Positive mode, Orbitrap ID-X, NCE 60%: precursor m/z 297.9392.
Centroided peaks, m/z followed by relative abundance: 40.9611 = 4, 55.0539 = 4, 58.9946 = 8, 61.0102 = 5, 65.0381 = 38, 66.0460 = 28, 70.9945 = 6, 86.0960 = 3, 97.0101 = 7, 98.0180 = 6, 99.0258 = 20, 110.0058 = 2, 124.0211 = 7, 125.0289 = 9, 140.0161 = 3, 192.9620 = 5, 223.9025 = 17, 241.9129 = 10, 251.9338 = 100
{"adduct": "[M+H]+", "formula": "C7H8INO2S", "smiles": "Ic1nc(C(C)(C)C(=O)O)cs1"}
